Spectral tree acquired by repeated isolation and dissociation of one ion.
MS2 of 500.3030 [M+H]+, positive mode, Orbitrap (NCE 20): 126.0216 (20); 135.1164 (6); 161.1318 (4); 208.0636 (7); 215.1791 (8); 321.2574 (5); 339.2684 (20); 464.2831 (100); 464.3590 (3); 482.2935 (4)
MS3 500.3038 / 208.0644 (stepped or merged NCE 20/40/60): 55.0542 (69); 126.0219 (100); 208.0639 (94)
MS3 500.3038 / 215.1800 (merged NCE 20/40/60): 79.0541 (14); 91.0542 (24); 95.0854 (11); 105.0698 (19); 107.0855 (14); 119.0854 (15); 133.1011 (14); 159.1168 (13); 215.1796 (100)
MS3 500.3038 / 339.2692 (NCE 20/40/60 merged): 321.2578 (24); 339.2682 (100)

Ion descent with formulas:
C26H46NO6S+, minus C19H32O2 gives C7H14NO4S+
C26H46NO6S+, minus C10H23NO6S gives C16H23+
C26H46NO6S+, minus C2H11NO5S gives C24H35O+
Provide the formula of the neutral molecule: C26H45NO6S. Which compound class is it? Steroids and steroid derivatives / Bile acids, alcohols and derivatives. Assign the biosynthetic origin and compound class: Terpenoids > Steroids > Cholane steroids. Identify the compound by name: Taurodeoxycholic acid. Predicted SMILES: CC(CCC(=O)NCCS(=O)(=O)O)C1CCC2C3CCC4CC(O)CCC4(C)C3CC(O)C12C. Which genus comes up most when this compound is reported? Homo.
